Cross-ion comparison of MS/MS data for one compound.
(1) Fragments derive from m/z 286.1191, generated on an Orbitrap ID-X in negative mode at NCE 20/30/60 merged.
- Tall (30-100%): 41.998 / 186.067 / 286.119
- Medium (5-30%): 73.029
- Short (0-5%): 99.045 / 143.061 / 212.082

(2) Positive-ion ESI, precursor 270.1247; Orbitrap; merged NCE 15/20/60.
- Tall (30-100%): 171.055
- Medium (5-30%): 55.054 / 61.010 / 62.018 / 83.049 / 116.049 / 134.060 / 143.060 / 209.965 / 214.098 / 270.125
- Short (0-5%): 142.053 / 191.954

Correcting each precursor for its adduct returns 287.1264 from 286.1191 as [M-H]-, 287.1280 from 270.1247 as [M+H-H2O]+.
FORMULA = C15H17N3O3
FRAGMENTS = from the [M-H]- precursor, 186.067 C10H8N3O-, 73.029 C3H5O2-, 41.998 CNO-
SMILES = CC(NC(=O)c1ccc(-n2cccn2)cc1)C(C)C(=O)O
